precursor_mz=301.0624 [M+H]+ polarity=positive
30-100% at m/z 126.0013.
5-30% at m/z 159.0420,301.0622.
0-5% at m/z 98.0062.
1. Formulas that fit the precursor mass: C7H11ClF2N6O3 (+0.7 ppm), C8H17N2O6PS (+2.1 ppm), C13H11F3N2OS (+2.3 ppm), C14H14ClFO4 (-4.5 ppm), C15H12ClF3O (+7.5 ppm); 68 CHNOPSFCl formulas within 10 ppm
2. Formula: C13H11F3N2OS
3. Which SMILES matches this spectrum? s1cc(C(=O)NC(c2ccccc2)C(F)(F)F)nc1C
4. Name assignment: 2-methyl-N-(2,2,2-trifluoro-1-phenylethyl)-1,3-thiazole-4-carboxamide
5. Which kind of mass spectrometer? Bruker timsTOF Pro 2
6. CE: 20 eV
7. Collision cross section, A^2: 168.0
